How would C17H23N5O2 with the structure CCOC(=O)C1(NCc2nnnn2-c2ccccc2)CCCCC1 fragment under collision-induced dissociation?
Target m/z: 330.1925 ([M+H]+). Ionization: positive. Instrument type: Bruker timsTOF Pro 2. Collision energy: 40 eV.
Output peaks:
# High (above 30% of base peak)
110.097 [C7H12N+]; 156.139 [C9H18NO+]
# Mid (5-30%)
81.070 [C6H9+]; 127.076 [C7H11O2+]
# Low (below 5%)
112.112 [C7H14N+]; 131.061; 119.061; 79.054 [C6H7+]
